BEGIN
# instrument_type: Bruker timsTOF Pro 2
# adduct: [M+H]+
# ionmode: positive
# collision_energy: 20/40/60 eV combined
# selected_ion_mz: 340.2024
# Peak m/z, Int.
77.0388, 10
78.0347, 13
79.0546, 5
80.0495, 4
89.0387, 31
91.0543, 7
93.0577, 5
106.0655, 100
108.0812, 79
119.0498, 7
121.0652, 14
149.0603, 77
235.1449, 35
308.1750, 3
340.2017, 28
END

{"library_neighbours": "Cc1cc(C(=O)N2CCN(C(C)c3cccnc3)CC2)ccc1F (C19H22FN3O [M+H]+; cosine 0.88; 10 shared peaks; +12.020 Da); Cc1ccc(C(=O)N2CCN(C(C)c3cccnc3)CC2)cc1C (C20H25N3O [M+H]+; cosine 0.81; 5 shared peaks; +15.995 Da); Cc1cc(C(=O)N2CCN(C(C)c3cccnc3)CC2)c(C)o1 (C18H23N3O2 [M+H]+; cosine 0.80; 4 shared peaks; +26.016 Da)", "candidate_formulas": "C11H27FN7O2P (+1.0 ppm), C20H25N3O2 (+1.3 ppm), C12H29N5O4S (+3.2 ppm), C14H30ClN3O4 (+7.8 ppm), C18H24F3N3 (+8.5 ppm); 29 CHNOPSFCl formulas within 10 ppm", "formula": "C20H25N3O2", "smiles": "COCc1cccc(C(=O)N2CCN(C(C)c3cccnc3)CC2)c1"}
